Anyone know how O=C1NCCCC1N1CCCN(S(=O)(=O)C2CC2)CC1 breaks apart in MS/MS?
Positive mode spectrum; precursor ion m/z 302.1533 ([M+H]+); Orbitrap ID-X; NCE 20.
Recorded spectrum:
302.153:100 C13H24N3O3S+
205.100:25 C8H17N2O2S+
70.065:5 C4H8N+
62.018:4 C2H6S+
